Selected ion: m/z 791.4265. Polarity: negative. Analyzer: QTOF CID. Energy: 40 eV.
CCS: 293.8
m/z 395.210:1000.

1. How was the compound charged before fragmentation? [2M-H]-
2. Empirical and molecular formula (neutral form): C22H28N4O3
3. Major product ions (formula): 395.210 C22H27N4O3-
